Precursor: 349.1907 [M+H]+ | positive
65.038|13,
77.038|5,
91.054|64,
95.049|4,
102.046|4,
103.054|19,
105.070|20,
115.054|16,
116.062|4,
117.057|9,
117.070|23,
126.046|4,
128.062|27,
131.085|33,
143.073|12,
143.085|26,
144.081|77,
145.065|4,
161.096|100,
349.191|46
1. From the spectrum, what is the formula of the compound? C22H24N2O2
2. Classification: Indoles
3. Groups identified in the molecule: amide; benzene ring; indole
4. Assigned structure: O=C(NCCc1c[nH]c2ccccc12)C1(c2ccccc2)CCOCC1
5. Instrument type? Orbitrap ID-X, MSn scans merged into one pseudo-MS2
6. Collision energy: merged NCE 20/30/40/60
